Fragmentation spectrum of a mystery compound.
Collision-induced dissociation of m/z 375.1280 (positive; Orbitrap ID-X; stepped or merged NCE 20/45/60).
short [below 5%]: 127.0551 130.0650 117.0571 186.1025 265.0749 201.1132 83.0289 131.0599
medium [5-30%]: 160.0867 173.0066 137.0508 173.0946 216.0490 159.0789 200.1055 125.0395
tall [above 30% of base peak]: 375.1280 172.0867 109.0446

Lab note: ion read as [M+H]+, so M = 375.1280 - 1.0073 = 374.1207 Da.
Candidates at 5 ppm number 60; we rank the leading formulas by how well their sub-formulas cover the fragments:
C18H19FN4O2S -1.5 ppm, 100%
C15H17F3N4O4 +1.4 ppm, 97%
C11H16F2N10OS +2.6 ppm, 97%
The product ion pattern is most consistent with C18H19FN4O2S (mass error -1.5 ppm, RDBE 11).
Reading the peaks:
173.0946 C10H11N3+, loss of C8H9FNO2S
173.0066 C7H6FO2S+, loss of C11H14N4
172.0867 C10H10N3+, loss of C8H10FNO2S
160.0867 C9H10N3+, loss of C9H10FNO2S
109.0446 C7H6F+, loss of C11H14N4O2S; fluorobenzyl
Observed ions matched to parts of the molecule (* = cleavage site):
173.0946 *Cn1nc(-c2cccnc2)cc1C
173.0066 *S(=O)(=O)c1ccc(F)cc1C
172.0867 *Cn1nc(-c2cccnc2)cc1C
160.0867 *n1nc(-c2cccnc2)cc1C
Compound: Cc1cc(F)ccc1S(=O)(=O)NCCn1nc(-c2cccnc2)cc1C; Formula: C18H19FN4O2S
